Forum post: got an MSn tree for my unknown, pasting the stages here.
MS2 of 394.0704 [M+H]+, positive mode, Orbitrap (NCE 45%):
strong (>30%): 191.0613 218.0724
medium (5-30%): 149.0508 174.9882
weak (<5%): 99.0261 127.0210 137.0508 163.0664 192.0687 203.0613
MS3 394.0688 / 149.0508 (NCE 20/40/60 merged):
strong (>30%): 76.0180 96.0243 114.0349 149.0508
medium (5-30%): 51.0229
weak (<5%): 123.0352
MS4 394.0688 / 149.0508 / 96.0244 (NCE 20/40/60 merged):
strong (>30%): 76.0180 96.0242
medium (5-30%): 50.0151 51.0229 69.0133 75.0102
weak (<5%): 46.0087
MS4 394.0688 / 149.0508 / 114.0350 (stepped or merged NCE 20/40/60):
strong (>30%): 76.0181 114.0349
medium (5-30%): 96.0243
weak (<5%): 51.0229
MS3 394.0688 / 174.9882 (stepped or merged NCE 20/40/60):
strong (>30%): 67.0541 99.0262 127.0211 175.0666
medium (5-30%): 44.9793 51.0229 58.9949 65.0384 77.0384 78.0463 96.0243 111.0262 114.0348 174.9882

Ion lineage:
C17H17FN3O3S2+, minus C9H11NO3S2 gives C8H6FN2+, minus C3H3N gives C5H3FN+
C17H17FN3O3S2+, minus C11H10FN3O gives C6H7O2S2+
Formula	C17H16FN3O3S2
Smiles	CCc1ccc(S(=O)(=O)N2CCc3nc4ccc(F)cn4c(=O)c3C2)s1
